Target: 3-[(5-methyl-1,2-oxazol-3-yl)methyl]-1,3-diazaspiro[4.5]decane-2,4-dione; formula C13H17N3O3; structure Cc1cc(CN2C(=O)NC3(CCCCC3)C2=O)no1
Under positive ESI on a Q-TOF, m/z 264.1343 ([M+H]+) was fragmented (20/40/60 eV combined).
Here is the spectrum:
79.0551 7
81.0705 17
93.0707 3
96.0449 6
96.0814 3
98.0971 12
110.0970 19
113.0719 3
124.0764 8
153.1032 87
181.0976 9
264.1350 100
CCS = 158.9
